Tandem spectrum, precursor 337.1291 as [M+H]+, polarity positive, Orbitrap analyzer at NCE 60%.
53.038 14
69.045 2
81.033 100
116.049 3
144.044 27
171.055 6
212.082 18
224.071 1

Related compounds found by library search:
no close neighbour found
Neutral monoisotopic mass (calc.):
336.1222
What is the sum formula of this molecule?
C18H16N4O3
Formula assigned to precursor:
C18H17N4O3+
Structure, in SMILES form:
Cc1nnc(-c2cc3ccccc3n2CC(=O)NCc2ccco2)o1
